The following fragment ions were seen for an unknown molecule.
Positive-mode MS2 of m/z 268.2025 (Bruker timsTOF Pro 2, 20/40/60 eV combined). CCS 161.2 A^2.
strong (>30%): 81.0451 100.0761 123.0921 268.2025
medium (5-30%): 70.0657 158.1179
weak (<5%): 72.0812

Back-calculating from [M+H]+, 268.2025 - 1.0073 yields a neutral mass of 267.1952 Da.
My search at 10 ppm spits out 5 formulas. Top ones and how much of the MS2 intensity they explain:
C7H25N9S -0.5 ppm, 4%
C14H25N3O2 +2.0 ppm, 100%
C9H26ClN7 +5.2 ppm, 1%
C7H22FN9O +7.8 ppm, 33%
C14H25N3O2 accounts for the largest share of fragment intensity and is selected (+2.0 ppm, RDBE 4).
Going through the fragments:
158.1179 C8H16NO2+, loss of C6H10N2
123.0921 C7H11N2+, loss of C7H15NO2
100.0761 C5H10NO+, loss of C9H16N2O; methylene-morpholinium
81.0451 C4H5N2+, loss of C10H21NO2
72.0812 C4H10N+, loss of C10H16N2O2
70.0657 C4H8N+, loss of C10H18N2O2
The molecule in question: 3-(2-methoxyethyl)-4-{[1-(propan-2-yl)-1H-imidazol-2-yl]methyl}morpholine (C14H25N3O2), SMILES COCCC1COCCN1Cc1nccn1C(C)C.
